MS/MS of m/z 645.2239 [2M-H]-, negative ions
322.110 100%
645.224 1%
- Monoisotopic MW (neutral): 323.1158
- Which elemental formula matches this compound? C19H17NO4
- Instrument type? Bruker timsTOF Pro 2
- Which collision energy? 20 eV
- Collision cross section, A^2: 240.9
